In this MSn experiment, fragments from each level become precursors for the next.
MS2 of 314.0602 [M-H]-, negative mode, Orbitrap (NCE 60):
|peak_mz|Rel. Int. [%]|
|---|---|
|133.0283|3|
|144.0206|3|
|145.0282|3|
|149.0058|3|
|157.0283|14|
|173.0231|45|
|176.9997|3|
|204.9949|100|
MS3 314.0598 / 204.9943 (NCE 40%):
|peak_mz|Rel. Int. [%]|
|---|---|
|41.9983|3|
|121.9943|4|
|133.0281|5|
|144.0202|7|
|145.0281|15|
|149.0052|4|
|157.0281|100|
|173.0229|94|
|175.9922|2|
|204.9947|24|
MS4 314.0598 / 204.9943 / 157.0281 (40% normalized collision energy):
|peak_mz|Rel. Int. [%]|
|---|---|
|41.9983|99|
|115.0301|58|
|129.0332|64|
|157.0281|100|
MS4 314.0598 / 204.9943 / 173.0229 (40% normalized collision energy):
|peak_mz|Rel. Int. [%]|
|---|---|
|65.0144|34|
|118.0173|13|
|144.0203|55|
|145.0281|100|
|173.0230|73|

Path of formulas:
C15H12N3O3S-, minus C7H9O gives C8H3N3O2S-, minus OS gives C8H3N3O-
C15H12N3O3S-, minus C7H9O gives C8H3N3O2S-, minus S gives C8H3N3O2-
Formula: C15H13N3O3S
Smiles: COC(=O)Nc1nc2ccc([S+]([O-])c3ccccc3)cc2[nH]1
